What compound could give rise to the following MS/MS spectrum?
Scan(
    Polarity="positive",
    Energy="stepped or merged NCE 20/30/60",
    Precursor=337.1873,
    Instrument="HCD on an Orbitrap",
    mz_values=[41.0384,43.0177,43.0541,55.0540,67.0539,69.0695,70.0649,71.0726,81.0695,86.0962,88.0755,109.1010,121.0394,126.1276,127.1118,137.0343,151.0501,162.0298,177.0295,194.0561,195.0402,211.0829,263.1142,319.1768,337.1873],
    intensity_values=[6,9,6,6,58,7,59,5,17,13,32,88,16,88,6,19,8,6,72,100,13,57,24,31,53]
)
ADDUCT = [M+H]+
NEUTRAL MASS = 336.1798
PRECURSOR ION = C16H25N4O4+
FRAGMENTS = 211.0829 C8H11N4O3+, 194.0561 C8H8N3O3+, 177.0295 C8H5N2O3+, 126.1276 C8H16N+, 109.1010 C8H13+, 88.0755 C4H10NO+, 70.0649 C4H8N+, 67.0539 C5H7+
FORMULA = C16H24N4O4
RDBE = 7
GROUPS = amide; methoxy; urea; pyridine
SMILES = COc1ncc(NC(=O)NC2CC(C)(C)OC2(C)C)cc1C(N)=O
